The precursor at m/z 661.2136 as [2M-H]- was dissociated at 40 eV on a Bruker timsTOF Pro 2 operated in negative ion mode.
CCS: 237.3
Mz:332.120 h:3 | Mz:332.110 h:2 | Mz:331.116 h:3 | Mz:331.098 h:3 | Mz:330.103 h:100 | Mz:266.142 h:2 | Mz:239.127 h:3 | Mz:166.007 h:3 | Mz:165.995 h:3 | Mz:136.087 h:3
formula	C15H17N5O2S
fragments	136.087 C7H10N3-
smiles	Cc1nc(C2CCN(S(=O)(=O)c3ccccc3C#N)CC2)n[nH]1
